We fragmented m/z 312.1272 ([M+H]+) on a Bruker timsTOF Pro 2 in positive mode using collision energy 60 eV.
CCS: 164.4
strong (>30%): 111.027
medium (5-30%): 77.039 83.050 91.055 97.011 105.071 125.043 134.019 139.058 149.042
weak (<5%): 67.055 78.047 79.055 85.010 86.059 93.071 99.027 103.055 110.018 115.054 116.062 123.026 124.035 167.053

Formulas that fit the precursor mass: C15H21NO4S (+2.6 ppm), C12H20ClF2N3O2 (-4.1 ppm), C16H14FN5O (+5.4 ppm), C11H21NO9 (-5.5 ppm); 35 CHNOPSFCl formulas within 10 ppm. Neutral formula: C15H21NO4S. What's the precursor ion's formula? C15H22NO4S+. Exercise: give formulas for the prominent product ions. 125.043 C7H9S+, 111.027 C6H7S+, 97.011 C5H5S+. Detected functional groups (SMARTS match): carboxylic acid; amide; thiophene. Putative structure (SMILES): Cc1ccc(CCCC(=O)NC2(CC(=O)O)CCOC2)s1. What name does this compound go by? 2-{3-[4-(5-methylthiophen-2-yl)butanamido]oxolan-3-yl}acetic acid.
